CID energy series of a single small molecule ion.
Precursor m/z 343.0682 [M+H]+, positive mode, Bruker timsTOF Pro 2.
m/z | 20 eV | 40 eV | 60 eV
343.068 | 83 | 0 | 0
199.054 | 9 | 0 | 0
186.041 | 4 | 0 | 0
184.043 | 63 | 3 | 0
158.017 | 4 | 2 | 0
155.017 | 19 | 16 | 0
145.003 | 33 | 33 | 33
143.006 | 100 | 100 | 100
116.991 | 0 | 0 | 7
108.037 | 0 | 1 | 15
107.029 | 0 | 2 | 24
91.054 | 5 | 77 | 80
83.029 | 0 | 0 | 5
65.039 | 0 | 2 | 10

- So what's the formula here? C15H16ClFN2O2S
- Proposed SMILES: CNS(=O)(=O)c1cccc(CNCc2c(F)cccc2Cl)c1
